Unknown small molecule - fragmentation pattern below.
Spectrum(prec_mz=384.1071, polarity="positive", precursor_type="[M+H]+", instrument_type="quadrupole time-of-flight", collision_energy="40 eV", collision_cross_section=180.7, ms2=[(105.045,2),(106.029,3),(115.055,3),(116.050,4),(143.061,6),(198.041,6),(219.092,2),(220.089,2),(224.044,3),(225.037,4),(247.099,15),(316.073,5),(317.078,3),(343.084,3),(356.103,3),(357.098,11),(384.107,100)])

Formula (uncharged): C19H12F3N5O
Tentative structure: FC(F)(F)c1cc(Oc2ccc(-n3cccn3)cc2)nc(-c2cccnc2)n1
